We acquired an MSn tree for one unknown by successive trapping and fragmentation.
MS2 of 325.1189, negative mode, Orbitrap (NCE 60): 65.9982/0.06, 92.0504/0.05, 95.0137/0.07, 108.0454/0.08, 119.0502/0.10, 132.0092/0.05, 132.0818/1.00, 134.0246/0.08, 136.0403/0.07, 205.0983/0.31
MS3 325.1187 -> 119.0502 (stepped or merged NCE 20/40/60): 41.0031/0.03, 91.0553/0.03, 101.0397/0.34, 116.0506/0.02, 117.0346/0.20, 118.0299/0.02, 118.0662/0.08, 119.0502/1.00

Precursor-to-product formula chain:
C18H17N2O4- -(C10H10N2O3)-> C8H7O-
- How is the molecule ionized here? [M-H]-
- Give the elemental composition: C18H18N2O4
- Suggested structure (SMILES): C1Oc2ccc(NC(=O)N3CCOC(c4ccccc4)C3)cc2O1
